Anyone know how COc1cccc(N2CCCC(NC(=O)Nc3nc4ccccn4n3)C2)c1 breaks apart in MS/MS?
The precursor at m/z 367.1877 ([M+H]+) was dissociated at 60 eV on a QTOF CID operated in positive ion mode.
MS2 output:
<pre>
107.0497: I = 0.04 = C7H7O+
133.0523: I = 0.03 = C6H5N4+
134.0609: I = 0.09 = C8H8NO+
135.0667: I = 0.05 = C6H7N4+
147.1047: I = 0.05 = C10H13N+
160.0765: I = 0.03 = C10H10NO+
161.0467: I = 1.00 = C7H5N4O+
162.0921: I = 0.10 = C10H12NO+
175.0998: I = 0.07
188.1079: I = 0.05 = C12H14NO+
190.1236: I = 0.18 = C12H16NO+
</pre>
Collision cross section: 191.2
